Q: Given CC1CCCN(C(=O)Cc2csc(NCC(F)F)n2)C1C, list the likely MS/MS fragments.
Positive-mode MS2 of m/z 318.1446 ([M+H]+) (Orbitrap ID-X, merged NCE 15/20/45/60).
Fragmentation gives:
(318.1445,1000);
(177.0294,320);
(55.0540,288);
(84.0805,130);
(114.1274,114);
(140.1067,101);
(133.0570,85);
(97.1009,77);
(69.0696,51);
(70.9947,44);
(98.0962,41);
(114.0370,32)
